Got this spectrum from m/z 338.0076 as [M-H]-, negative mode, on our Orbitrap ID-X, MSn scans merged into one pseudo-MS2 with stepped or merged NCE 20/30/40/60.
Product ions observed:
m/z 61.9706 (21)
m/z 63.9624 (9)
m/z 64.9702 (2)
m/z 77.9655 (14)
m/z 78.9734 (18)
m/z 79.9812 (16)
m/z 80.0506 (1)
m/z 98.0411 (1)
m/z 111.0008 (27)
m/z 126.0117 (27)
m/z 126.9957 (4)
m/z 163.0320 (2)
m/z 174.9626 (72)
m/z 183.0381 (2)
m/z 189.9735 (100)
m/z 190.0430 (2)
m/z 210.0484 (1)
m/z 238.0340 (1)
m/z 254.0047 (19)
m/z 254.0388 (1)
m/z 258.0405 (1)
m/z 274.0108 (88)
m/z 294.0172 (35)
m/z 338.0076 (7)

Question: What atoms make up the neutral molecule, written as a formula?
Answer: C12H12ClF2NO4S
Question: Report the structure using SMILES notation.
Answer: OC(=O)c1ccc(S(=O)(=O)NC2CCC(F)(F)C2)c(Cl)c1
